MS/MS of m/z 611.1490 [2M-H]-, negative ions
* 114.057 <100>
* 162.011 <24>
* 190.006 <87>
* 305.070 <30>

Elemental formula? C15H15ClN2O3
Compute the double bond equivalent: 9
Annotation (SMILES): O=C(Cc1c[nH]c2ccc(Cl)cc12)NCC1(C(=O)O)CC1
Proper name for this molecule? 1-{[2-(5-chloro-1H-indol-3-yl)acetamido]methyl}cyclopropane-1-carboxylic acid
Instrument: Bruker timsTOF Pro 2
CE: 60 eV
CCS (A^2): 231.5
